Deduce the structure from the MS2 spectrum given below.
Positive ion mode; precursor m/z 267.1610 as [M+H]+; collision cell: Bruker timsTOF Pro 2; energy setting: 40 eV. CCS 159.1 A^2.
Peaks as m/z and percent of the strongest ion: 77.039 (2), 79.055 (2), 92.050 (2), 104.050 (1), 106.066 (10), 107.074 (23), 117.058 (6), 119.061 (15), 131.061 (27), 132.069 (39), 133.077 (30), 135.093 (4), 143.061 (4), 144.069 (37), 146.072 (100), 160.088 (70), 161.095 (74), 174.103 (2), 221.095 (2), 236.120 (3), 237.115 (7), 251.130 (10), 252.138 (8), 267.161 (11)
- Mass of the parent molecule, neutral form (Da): 266.1531
- Formula, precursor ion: C16H19N4+
- For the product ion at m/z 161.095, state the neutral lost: C7H8N
- Formula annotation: C16H18N4
- Calc. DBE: 10
- Structure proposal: Cc1cccc(CN(C)c2nc3ccccc3n2C)n1
